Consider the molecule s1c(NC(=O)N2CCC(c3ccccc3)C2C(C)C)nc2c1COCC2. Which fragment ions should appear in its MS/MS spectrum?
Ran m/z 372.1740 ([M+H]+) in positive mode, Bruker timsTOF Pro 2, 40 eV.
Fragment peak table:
**moderate [5–30 %]** 174.0924 [C11H12NO+],117.0702 [C9H9+],216.1387 [C14H18NO+],157.0432 [C6H9N2OS+]
**major [> 30 %]** 91.0544 [C7H7+],171.1173 [C13H15+],183.0225 [C7H7N2O2S+],143.0859 [C11H11+]
